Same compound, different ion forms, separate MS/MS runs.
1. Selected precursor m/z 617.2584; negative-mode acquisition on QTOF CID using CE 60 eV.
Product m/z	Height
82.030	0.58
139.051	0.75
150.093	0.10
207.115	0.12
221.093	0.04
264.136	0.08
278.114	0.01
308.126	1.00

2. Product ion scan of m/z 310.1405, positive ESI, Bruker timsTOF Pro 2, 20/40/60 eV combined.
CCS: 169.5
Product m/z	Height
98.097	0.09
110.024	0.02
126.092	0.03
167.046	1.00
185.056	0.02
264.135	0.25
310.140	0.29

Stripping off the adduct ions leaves 309.1328 from 617.2584 as [2M-H]-, 309.1332 from 310.1405 as [M+H]+.
Chemical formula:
C14H19N3O5
What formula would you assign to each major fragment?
from the [M+H]+ precursor, 264.135 C13H18N3O3+; 167.046 C7H7N2O3+; 126.092 C7H12NO+; 98.097 C6H12N+
Output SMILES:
CCC1(C(=O)O)CCN(C(=O)c2cn(C)c(=O)n(C)c2=O)C1
Record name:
1-(1,3-dimethyl-2,4-dioxo-1,2,3,4-tetrahydropyrimidine-5-carbonyl)-3-ethylpyrrolidine-3-carboxylic acid
